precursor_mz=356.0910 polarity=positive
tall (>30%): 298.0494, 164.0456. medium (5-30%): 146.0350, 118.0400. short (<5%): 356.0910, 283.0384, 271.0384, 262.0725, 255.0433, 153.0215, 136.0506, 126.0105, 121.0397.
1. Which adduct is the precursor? [M+H]+
2. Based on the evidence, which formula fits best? C17H14ClN5O2
3. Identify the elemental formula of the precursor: C17H15ClN5O2+
4. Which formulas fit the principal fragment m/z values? 298.0494 C14H9ClN5O+
5. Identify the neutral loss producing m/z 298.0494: C3H6O
6. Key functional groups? alcohol, benzene ring, pyridine, pyrimidine, aryl chloride
7. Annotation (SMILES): c1nc2nc(-c3ccc(Cl)cc3)nn2c2ccn(CCCO)c(=O)c12
8. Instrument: Orbitrap ID-X
9. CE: 60% (normalized)
